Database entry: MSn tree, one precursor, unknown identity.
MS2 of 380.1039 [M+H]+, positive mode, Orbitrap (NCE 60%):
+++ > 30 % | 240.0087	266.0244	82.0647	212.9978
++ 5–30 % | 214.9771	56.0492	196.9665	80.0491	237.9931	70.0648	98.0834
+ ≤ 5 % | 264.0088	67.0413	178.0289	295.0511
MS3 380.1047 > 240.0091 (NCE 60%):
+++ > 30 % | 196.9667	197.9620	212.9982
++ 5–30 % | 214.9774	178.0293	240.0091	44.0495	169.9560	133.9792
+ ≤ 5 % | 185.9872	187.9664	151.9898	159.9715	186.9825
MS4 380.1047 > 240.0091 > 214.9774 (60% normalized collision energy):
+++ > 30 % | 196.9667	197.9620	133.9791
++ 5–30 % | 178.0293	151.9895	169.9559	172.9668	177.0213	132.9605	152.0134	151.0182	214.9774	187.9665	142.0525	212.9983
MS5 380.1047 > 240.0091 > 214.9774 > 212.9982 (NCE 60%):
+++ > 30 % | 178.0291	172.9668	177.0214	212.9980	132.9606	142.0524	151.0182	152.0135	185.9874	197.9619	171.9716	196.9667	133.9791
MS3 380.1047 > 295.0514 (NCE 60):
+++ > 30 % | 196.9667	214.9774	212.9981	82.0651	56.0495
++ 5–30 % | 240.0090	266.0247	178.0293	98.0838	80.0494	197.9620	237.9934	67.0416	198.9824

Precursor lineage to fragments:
C17H20Cl2N5O+ -(C7H12N2O)-> C10H8Cl2N3+
C17H20Cl2N5O+ -(C4H7NO)-> C13H13Cl2N4+
1. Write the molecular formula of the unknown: C17H19Cl2N5O
2. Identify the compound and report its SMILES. c1c(Cl)c(Cl)cc2nc(N3CCN(CC(=O)NC4CC4)CC3)cnc12
